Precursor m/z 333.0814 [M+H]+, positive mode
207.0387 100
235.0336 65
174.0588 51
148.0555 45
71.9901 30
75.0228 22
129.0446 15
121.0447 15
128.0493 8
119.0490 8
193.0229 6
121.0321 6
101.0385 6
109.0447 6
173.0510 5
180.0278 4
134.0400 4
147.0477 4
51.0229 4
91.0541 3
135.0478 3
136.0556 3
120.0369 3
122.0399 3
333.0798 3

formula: C15H13FN4O2S
fragments: 235.0336 C11H8FN2OS+; 207.0387 C10H8FN2S+; 193.0229 C9H6FN2S+; 128.0493 C9H6N+; 109.0447 C7H6F+; 75.0228 C6H3+; 71.9901 C2H2NS+
rdbe: 11
smiles: Cc1cc(NC(=O)CSc2nccn2-c2ccc(F)cc2)no1
instrument: Orbitrap ID-X, MSn scans merged into one pseudo-MS2
collision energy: merged NCE 20/30/40/60
